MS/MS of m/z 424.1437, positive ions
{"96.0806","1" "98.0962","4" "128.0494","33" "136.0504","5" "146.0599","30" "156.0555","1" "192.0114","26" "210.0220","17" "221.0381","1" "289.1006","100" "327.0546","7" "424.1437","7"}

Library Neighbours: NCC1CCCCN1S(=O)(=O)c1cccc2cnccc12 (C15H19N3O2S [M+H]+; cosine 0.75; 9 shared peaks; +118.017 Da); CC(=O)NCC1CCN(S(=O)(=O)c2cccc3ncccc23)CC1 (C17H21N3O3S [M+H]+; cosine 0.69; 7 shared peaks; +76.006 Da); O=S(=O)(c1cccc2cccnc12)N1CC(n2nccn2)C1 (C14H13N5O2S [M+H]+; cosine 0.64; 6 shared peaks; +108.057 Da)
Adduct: [M+H]+
Candidate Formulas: C21H21N5O3S (-0.2 ppm), C11H25ClF2N7O4P (+0.5 ppm), C23H22ClN3O3 (+3.4 ppm), C18H28ClF2N3S2 (-4.0 ppm), C11H28ClFN7O3PS (-4.8 ppm); 89 CHNOPSFCl formulas within 5 ppm
Formula: C21H21N5O3S
Fragments: 289.1006 C15H17N2O2S+; 192.0114 C9H6NO2S+; 128.0494 C9H6N+
Rdbe: 14
Smiles: O=S(=O)(c1cccc2cccnc12)N1CCC(COc2ccc3nccn3n2)CC1
Instrument: Orbitrap ID-X
Collision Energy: NCE 20/30/60 merged
